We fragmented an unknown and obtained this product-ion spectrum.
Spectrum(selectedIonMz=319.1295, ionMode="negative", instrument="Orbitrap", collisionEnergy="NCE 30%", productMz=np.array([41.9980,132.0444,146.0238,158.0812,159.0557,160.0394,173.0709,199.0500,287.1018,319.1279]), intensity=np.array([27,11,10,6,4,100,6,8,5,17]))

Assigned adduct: [M-H]-. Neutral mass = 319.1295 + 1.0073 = 320.1368 Da.
5 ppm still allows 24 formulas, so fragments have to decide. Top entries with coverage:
C16H20N2O5 -1.4 ppm, 100%
C10H21N6O4P +1.8 ppm, 32%
C8H22ClFN6O4 -2.3 ppm, 69%
C9H17FN8O4 +3.4 ppm, 33%
Best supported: C16H20N2O5, mass error -1.4 ppm, RDBE 8.
Main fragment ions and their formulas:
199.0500 C11H7N2O2-, loss of C5H12O3
160.0394 C9H6NO2-, loss of C7H13NO3
146.0238 C8H4NO2-, loss of C8H15NO3
132.0444 C8H6NO-, loss of C8H13NO4
41.9980 CNO-, loss of C15H19NO4; cyanate
Here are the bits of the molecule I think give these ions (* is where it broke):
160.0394 *CN1C(=O)c2ccccc2C1=O
146.0238 *N1C(=O)c2ccccc2C1=O
Assigned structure COCCC(C)(O)CNC(=O)CN1C(=O)c2ccccc2C1=O; molecular formula C16H20N2O5.
